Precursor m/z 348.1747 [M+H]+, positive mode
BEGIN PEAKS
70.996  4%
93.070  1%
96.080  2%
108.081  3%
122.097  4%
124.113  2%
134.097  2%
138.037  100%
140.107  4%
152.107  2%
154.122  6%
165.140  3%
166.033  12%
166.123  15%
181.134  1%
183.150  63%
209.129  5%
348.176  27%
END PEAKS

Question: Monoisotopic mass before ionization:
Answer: 347.1667
Question: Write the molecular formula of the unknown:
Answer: C18H25N3O2S
Question: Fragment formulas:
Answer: 209.129 C11H17N2O2+, 183.150 C10H19N2O+, 166.123 C10H16NO+, 166.033 C8H8NOS+, 154.122 C9H16NO+, 140.107 C8H14NO+, 138.037 C7H8NS+, 122.097 C8H12N+
Question: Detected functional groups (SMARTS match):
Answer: amide; secondary amine; piperidine; pyrrolidine; thiazole
Question: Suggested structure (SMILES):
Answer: O=C(Cc1csc(C2CC2)n1)N1CC2(CCNCC2)C2COCC21
Question: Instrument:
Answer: Bruker timsTOF Pro 2
Question: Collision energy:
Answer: 40 eV
Question: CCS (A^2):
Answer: 187.9
